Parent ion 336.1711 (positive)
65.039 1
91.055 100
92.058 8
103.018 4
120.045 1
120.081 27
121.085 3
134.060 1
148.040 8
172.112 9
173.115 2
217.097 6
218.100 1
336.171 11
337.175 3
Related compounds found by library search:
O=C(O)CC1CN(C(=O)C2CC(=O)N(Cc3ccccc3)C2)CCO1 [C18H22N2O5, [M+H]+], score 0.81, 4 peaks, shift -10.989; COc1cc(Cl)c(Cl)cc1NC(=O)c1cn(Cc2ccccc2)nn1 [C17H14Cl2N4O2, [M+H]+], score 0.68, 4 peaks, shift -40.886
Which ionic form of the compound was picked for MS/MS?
[M+H]+
What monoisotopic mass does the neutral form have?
335.1634
Which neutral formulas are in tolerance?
C20H21N3O2 (+1.3 ppm), C12H22F5N3O2 (+1.8 ppm), C8H24F2N7O3P (-2.4 ppm), C10H22FN9OS (-4.1 ppm); 37 CHNOPSFCl formulas within 10 ppm
From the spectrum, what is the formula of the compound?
C20H21N3O2
Which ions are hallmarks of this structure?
91.055 = benzyl/tropylium
Number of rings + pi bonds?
12
Compound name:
4-{1-benzyl-1,6-diazaspiro[3.3]heptane-6-carbonyl}benzamide
Canonical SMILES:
NC(=O)c1ccc(C(=O)N2CC3(CCN3Cc3ccccc3)C2)cc1
Which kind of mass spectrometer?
Bruker timsTOF Pro 2
Collision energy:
stepped 20/40/60 eV
CCS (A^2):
188.2
